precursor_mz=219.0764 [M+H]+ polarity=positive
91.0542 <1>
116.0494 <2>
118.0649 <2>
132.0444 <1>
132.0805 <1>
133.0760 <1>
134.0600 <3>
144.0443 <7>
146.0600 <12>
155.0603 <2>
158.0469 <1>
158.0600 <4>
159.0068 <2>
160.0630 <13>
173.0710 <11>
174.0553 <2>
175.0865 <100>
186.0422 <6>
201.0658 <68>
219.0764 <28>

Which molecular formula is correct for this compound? C11H10N2O3. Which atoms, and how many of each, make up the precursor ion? C11H11N2O3+. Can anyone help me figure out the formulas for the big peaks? 201.0658 C11H9N2O2+; 175.0865 C10H11N2O+; 173.0710 C10H9N2O+; 160.0630 C9H8N2O+; 144.0443 C9H6NO+. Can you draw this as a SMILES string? Cn1nc(CC(=O)O)c2ccccc2c1=O. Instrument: Orbitrap ID-X. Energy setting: 30% (normalized).
